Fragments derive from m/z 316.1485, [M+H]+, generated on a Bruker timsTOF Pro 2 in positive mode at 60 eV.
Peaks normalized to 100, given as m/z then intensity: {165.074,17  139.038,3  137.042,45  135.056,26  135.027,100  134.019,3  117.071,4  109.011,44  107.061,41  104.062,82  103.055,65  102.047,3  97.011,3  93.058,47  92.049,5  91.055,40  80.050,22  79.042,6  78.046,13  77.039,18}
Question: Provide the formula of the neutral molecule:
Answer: C17H21N3OS
Question: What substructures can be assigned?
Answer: urea, thioether, benzene ring, pyridine
Question: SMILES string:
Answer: C(C)Sc1ccc(C(C)NC(=O)NCc2ccncc2)cc1
